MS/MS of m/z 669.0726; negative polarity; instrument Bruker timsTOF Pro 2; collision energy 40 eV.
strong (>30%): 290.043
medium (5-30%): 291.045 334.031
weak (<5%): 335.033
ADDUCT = [2M-H]-
NEUTRAL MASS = 335.0394
FORMULA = C13H15ClFNO4S
FRAGMENTS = 290.043 C12H14ClFNO2S-
SMILES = O=C(O)CC1CCCCN1S(=O)(=O)c1cc(F)cc(Cl)c1
